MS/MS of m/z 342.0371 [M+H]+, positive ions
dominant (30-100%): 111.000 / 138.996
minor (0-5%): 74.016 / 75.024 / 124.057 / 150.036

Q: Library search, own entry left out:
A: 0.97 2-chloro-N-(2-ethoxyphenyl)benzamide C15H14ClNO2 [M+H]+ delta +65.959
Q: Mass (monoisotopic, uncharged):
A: 341.0289
Q: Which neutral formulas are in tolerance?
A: C9H13Cl2N5O5 (+1.3 ppm), C15H13ClFNO3S (+2.8 ppm), C9H15ClF3NO5S (-3.9 ppm), C14H10F2NO5P (+9.8 ppm); 116 CHNOPSFCl formulas within 10 ppm
Q: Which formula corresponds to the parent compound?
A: C15H13ClFNO3S
Q: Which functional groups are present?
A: amide; sulfone; benzene ring; aryl fluoride; aryl chloride
Q: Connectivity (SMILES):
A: CS(=O)(=O)Cc1cc(F)ccc1NC(=O)c1ccc(Cl)cc1
Q: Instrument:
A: Bruker timsTOF Pro 2
Q: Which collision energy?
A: 20/40/60 eV combined
Q: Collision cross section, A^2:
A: 173.6
